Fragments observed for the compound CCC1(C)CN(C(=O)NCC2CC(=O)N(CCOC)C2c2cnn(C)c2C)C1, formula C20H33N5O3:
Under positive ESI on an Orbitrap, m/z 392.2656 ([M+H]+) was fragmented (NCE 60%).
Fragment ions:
strong (>30%): 59.049 110.060 135.092 147.092 154.086
medium (5-30%): 55.054 94.065 96.044 124.075 142.086 163.087 175.087
